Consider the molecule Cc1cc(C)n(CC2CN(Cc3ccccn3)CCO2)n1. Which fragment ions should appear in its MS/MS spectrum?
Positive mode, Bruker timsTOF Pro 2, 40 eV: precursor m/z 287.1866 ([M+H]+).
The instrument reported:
Mz:92.050 int:0.20 ion:C6H6N+, Mz:93.058 int:0.09 ion:C6H7N+, Mz:94.066 int:0.04 ion:C6H8N+, Mz:106.066 int:0.05 ion:C7H8N+, Mz:109.077 int:0.10 ion:C6H9N2+, Mz:118.066 int:0.04 ion:C8H8N+, Mz:135.093 int:0.63 ion:C8H11N2+, Mz:153.103 int:1.00 ion:C8H13N2O+, Mz:191.119 int:0.03 ion:C11H15N2O+
